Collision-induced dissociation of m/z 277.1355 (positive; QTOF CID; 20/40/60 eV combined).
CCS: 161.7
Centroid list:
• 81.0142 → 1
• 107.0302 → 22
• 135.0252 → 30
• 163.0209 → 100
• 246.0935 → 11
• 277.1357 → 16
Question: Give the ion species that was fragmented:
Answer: [M+H]+
Question: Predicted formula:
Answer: C15H17FN2O2
Question: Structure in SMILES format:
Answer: CNC1CCN(C(=O)c2ccc(F)c3occc23)CC1
